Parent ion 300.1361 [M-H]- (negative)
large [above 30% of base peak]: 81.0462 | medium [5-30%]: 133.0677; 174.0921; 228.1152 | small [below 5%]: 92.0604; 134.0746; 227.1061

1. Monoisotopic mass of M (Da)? 301.1426
2. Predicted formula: C16H19N3O3
3. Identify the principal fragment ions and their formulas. 228.1152 C13H14N3O-; 174.0921 C11H12NO-; 133.0677 C9H9O-; 81.0462 C4H5N2-
4. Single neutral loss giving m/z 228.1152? C3H4O2
5. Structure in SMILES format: CCN(Cc1ccc(C)cc1)C(=O)c1c(C(=O)O)cnn1C
6. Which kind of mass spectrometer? Bruker timsTOF Pro 2
7. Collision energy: 40 eV
8. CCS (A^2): 176.0
